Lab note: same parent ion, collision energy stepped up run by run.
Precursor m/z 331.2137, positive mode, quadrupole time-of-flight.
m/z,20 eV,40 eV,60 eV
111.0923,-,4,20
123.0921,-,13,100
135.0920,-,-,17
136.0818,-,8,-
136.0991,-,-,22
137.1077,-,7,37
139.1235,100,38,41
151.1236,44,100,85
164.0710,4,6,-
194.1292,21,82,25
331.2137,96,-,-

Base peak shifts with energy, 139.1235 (C8H15N2+) first, then 123.0921 (C7H11N2+) at the top of the ramp.
Adduct	[M+H]+
Fragments	194.1292 C10H16N3O+, 151.1236 C9H15N2+, 139.1235 C8H15N2+, 137.1077 C8H13N2+, 136.0991 C8H12N2+, 135.0920 C8H11N2+, 123.0921 C7H11N2+, 111.0923 C6H11N2+
Formula	C18H26N4O2
Smiles	CCc1nn(C)c(CC)c1CNC(=O)N1CCCc2occc2C1
